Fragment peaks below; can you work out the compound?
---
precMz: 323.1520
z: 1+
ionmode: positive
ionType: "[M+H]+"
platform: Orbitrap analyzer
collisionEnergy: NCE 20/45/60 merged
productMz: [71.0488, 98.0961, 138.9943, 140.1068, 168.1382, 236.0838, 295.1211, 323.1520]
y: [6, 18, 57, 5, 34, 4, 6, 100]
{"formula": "C17H23ClN2O2", "smiles": "O=C(NCC1CCN(C2CCOC2)CC1)c1ccccc1Cl"}
